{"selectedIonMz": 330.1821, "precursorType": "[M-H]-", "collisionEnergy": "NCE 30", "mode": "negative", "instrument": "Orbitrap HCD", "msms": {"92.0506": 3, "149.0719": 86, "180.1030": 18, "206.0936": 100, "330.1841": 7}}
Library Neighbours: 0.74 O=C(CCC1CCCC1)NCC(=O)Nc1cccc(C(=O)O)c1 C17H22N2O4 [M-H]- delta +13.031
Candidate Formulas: C16H27F2N3S (0.0 ppm), C18H25N3O3 (-0.6 ppm), C14H29F3NO2P (+1.7 ppm), C12H26N7O2P (+2.5 ppm), C11H22FN9O2 (+4.0 ppm); 14 CHNOPSFCl formulas within 5 ppm
Formula: C18H25N3O3
Smiles: CNC(=O)c1ccc(NC(=O)CNC(=O)CCC2CCCC2)cc1
